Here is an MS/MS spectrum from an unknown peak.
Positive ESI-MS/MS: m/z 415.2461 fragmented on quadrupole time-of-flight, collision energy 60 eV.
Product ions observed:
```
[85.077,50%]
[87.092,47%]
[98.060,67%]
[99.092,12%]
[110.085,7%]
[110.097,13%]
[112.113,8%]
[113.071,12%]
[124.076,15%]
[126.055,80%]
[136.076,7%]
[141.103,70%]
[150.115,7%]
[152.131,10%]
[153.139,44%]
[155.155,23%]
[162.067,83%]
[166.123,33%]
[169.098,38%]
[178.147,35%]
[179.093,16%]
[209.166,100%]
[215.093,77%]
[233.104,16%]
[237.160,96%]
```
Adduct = [M+H]+
Neutral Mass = 414.2379
Precursor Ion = C21H31N6O3+
Fragments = 237.160 C13H21N2O2+, 215.093 C11H11N4O+, 209.166 C12H21N2O+, 162.067 C8H8N3O+, 141.103 C7H13N2O+, 126.055 C6H8NO2+, 98.060 C5H8NO+, 85.077 C4H9N2+
Formula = C21H30N6O3
Rdbe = 10
Groups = amide; tertiary amine; pyridine; piperazine; imidazole
Smiles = Cn1c(=O)n(C)c2nc(NC(=O)CCC(=O)N3CCN(C4CCCC4)CC3)ccc21
